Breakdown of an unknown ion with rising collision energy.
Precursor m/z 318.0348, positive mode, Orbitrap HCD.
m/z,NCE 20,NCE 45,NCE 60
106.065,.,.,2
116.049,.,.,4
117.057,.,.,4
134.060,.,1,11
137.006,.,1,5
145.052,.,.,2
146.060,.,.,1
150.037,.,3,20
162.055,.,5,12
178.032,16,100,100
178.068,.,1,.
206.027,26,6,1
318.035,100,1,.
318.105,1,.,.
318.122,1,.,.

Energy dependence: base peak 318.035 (C16H13ClNO2S+) at low CE -> 178.032 (C9H8NOS+) at high CE.
Precursor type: [M+H]+
Which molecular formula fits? C16H12ClNO2S
Structure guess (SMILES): c1cccc2c1c(O)c(Sc1ccc(Cl)cc1)c(=O)n2C
